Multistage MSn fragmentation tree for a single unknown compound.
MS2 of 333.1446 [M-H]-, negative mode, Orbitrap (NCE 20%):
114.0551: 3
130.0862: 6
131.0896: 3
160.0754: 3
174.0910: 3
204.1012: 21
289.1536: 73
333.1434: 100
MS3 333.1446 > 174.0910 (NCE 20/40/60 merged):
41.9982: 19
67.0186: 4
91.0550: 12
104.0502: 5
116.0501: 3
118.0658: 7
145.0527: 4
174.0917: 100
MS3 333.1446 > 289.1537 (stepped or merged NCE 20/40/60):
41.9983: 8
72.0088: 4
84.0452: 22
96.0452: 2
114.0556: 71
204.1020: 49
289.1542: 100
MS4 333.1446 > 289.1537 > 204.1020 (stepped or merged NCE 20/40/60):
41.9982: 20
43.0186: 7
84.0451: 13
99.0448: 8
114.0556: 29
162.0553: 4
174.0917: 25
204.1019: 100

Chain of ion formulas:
C17H21N2O5- -(CO2)-> C16H21N2O3- -(C4H7NO)-> C12H14NO2-
1. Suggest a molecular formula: C17H22N2O5
2. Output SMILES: CCC(NC(=O)c1ccc(CNC(=O)C2CCCO2)cc1)C(=O)O
